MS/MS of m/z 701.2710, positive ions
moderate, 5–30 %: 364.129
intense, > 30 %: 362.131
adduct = [2M+Na]+
formula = C19H21N3OS
fragments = 362.131 C19H21N3NaOS+
instrument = Bruker timsTOF Pro 2
collision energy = 40 eV
ccs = 251.2
